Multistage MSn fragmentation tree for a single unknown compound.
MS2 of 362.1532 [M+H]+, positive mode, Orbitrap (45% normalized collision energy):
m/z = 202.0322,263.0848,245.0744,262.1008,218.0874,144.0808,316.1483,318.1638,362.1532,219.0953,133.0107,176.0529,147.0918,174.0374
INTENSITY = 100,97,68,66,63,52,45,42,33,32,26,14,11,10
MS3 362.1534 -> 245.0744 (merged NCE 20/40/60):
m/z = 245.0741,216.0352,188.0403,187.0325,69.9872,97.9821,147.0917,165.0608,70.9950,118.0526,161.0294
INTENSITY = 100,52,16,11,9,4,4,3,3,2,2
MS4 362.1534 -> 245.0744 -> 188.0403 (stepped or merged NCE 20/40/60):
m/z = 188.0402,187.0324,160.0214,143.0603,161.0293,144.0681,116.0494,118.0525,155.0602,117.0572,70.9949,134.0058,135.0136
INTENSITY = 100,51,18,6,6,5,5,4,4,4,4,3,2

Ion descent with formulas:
C18H24N3O3S+ -(C5H11NO2)-> C13H13N2OS+ -(C3H5O)-> C10H8N2S+
Question: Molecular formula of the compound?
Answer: C18H23N3O3S
Question: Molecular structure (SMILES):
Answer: C(=O)(O)C(NC(=O)Cc1csc(-c2ccnc(CCC)c2)n1)C(C)C
